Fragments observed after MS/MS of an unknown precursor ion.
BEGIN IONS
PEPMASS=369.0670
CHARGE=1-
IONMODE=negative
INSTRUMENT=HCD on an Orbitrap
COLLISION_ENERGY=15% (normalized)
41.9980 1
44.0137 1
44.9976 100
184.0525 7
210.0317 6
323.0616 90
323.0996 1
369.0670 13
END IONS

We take [M+HCOO]-, so the intact neutral weighs 369.0670 - 44.9982 = 324.0688 Da.
Of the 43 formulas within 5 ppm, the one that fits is C15H17ClN2O2S (-3.5 ppm, RDBE 8).
Breaking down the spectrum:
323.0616 C15H16ClN2O2S-, loss of formic acid from the adduct (CH2O2)
210.0317 C10H9ClNO2-, loss of C6H9NO2S
Bond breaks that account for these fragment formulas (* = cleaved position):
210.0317 *C(=O)NCCC(O)c1cccc(Cl)c1
It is 1-(3-(3-chlorophenyl)-3-hydroxypropyl)-3-(thiophen-2-ylmethyl)urea, C15H17ClN2O2S; SMILES string O=C(NCCC(O)c1cccc(Cl)c1)NCc1cccs1.
